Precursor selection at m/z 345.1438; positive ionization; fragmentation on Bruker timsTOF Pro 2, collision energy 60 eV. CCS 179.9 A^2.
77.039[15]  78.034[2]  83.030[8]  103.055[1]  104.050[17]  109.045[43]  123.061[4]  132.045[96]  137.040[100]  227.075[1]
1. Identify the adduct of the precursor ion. [M+H]+
2. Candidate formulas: C19H21FN2OS (+1.9 ppm), C9H22FN6O5P (-2.4 ppm), C22H20N2S (+5.2 ppm); 71 CHNOPSFCl formulas within 10 ppm
3. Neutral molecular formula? C19H21FN2OS
4. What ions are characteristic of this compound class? 109.045 = fluorobenzyl; 77.039 = phenyl
5. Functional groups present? amide, tertiary amine, thioether, benzene ring, aryl fluoride
6. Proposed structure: Cc1cccc(C(=O)Nc2ccccc2CN2CCSCC2)c1F
